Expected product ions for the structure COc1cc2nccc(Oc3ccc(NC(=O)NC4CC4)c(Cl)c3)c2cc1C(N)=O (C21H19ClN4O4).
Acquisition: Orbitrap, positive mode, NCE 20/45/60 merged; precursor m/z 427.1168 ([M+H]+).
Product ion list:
170.0469,4  187.0497,3  202.0731,15  283.0263,4  284.0342,8  286.0499,2  312.0291,43  327.0155,3  327.0512,2  338.0320,13  344.0789,6  370.0582,100  427.1167,72
